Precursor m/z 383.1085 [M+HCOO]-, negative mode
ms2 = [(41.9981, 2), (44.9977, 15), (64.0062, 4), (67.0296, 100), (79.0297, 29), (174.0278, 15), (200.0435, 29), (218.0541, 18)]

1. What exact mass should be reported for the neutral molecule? 338.1103
2. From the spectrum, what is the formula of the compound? C14H13F3N6O
3. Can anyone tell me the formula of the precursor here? C15H14F3N6O3-
4. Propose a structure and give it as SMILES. c1cnn(CCNC(=O)c2cnc3c(c2)c(C(F)(F)F)nn3C)c1
5. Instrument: Orbitrap ID-X
6. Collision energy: 60% (normalized)
